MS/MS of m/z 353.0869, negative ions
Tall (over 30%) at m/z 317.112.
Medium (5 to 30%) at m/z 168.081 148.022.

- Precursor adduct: [M+Cl]-
- What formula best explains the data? C20H18N2S
- Ion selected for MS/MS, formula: C20H18ClN2S-
- Can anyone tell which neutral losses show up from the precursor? ClH (hydrogen chloride) to 317.112
- Functional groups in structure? aniline nitrogen; benzene ring
- What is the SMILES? N(C(=S)NCc1ccccc1)c1ccc(-c2ccccc2)cc1
- What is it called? 1-benzyl-3-(biphenyl-4-yl)thiourea
- Instrument: Orbitrap ID-X
- Energy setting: NCE 20%
